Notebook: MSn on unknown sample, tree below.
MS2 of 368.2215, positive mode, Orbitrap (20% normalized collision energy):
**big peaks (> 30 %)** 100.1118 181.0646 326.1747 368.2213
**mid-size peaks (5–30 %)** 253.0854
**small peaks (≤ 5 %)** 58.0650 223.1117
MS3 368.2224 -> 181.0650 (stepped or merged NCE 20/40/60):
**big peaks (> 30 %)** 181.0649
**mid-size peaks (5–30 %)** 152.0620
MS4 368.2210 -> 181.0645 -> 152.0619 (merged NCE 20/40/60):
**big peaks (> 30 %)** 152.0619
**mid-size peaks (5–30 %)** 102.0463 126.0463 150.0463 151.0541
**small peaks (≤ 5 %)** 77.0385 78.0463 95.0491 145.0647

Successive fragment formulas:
C23H30NO3+ -(C10H21NO2)-> C13H9O+ -(CHO)-> C12H8+
1. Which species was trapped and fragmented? [M]+
2. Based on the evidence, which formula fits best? C23H30NO3+
3. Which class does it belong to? Organoheterocyclic compounds > Benzopyrans > 1-benzopyrans
4. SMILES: CC(C)[N+](C)(CCOC(=O)C1c2ccccc2Oc2ccccc21)C(C)C
5. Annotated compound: propantheline
